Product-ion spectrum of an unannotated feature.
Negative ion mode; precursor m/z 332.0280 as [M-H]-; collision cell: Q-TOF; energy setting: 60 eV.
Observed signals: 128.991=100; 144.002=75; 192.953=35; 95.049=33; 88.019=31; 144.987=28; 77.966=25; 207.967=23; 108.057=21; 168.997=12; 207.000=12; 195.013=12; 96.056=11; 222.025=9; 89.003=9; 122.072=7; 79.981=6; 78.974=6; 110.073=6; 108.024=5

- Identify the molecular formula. C12H13ClFN3O3S
- Report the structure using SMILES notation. Cc1cc(NS(=O)(=O)c2cc(F)cc(Cl)c2)nn1CCO
